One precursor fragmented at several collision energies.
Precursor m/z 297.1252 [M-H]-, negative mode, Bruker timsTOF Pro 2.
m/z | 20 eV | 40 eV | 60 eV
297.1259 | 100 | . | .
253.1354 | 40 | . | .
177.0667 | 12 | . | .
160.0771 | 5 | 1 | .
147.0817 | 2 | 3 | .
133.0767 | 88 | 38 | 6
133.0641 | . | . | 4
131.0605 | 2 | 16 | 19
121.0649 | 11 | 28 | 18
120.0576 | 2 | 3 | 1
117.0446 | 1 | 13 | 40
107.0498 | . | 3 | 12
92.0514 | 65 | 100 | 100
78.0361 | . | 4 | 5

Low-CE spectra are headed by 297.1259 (C17H17N2O3-); high-CE spectra are headed by 92.0514 (C6H6N-).
{"fragments": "253.1354 C16H17N2O-; 177.0667 C9H9N2O2-; 133.0767 C8H9N2-; 131.0605 C8H7N2-; 121.0649 C8H9O-; 117.0446 C7H5N2-; 107.0498 C7H7O-; 92.0514 C6H6N-", "formula": "C17H18N2O3", "smiles": "Cc1ccc2c(c1)CN(Cc1ncccc1C(=O)O)CCO2"}
